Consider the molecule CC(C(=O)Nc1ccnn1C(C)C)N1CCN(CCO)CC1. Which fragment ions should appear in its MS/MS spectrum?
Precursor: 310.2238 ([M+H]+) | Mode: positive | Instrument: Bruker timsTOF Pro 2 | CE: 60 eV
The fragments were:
intense [above 30% of base peak]	100.076 [C5H10NO+] 84.081 [C5H10N+] 97.077 [C5H9N2+] 112.100 [C6H12N2+] 111.092 [C6H11N2+]
moderate [5-30%]	128.096 157.134 [C8H17N2O+] 70.065 [C4H8N+] 88.076 [C4H10NO+] 142.111
